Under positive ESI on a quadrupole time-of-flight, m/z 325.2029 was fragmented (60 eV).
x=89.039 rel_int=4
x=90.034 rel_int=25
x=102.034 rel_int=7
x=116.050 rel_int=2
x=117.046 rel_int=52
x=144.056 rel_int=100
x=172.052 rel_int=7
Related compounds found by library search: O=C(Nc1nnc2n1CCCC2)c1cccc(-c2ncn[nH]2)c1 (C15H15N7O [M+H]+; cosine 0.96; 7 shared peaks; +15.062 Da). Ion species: [M+H]+. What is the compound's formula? C19H24N4O. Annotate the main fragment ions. 172.052 C9H6N3O+, 144.056 C8H6N3+, 90.034 C6H4N+, 89.039 C7H5+. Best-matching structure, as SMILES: O=C(c1cccc(-c2ncn[nH]2)c1)N(CC1CCCCC1)C1CC1. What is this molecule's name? N-(cyclohexylmethyl)-N-cyclopropyl-3-(1H-1,2,4-triazol-5-yl)benzamide.
